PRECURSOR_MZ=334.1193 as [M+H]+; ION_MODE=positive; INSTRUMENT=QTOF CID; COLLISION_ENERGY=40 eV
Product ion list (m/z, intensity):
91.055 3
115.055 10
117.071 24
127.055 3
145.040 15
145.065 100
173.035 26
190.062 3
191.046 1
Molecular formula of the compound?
C19H15N3O3
Functional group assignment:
amide, benzene ring, furan
Structure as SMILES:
CC(NC(=O)c1n[nH]c2ccccc2c1=O)c1cc2ccccc2o1
